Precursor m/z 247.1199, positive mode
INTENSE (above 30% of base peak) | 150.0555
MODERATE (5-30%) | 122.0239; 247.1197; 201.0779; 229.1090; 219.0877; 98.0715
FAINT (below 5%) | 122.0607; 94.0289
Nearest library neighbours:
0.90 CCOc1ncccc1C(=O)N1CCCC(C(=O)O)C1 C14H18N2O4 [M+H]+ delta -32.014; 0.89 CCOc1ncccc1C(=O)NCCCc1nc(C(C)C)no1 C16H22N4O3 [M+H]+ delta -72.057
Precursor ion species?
[M+H]+
Formulas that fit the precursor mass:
C9H15FN4O3 (-0.8 ppm), C12H14N4O2 (+3.9 ppm), C12H22OS2 (+5.8 ppm), C9H18ClF3N2 (+6.3 ppm), C7H15ClN8 (+7.3 ppm); 12 CHNOPSFCl formulas within 10 ppm
Which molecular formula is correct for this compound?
C12H14N4O2
Substructures:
amide, pyridine, pyrazole
SMILES:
CCOc1ncccc1C(=O)Nc1ccn(C)n1
Instrument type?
Bruker timsTOF Pro 2
Collision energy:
20 eV
